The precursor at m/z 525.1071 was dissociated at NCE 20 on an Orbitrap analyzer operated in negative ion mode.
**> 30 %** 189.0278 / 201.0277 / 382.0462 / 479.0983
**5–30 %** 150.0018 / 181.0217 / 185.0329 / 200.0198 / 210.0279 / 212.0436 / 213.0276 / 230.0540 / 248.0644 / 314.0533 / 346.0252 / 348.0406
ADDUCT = [M+HCOO]-
FORMULA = C21H19F3N4O4S
FRAGMENTS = 479.0983 C21H18F3N4O4S-, 212.0436 C9H5F3N3-, 150.0018 C7H4NOS-
SMILES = c1cccc(C(=O)NCCNc2ccc(C(F)(F)F)cc2[N+](=O)[O-])c1SCc1cc(C)no1
